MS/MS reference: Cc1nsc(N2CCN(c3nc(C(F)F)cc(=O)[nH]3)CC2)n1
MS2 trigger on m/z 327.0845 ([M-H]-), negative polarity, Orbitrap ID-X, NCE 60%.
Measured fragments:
114.012 | 100.0 [C3H4N3S-]
71.991 | 36.3
186.048 | 30.9
67.030 | 26.5 [C3H3N2-]
41.014 | 17.0
212.063 | 5.9
